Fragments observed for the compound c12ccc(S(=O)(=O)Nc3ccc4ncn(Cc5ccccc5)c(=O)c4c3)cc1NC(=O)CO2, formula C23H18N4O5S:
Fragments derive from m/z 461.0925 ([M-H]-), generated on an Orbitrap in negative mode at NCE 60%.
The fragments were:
{159.042   100; 305.066   88; 341.033   48; 369.028   48; 212.001   35; 148.039   34; 195.055   25; 222.066   25}
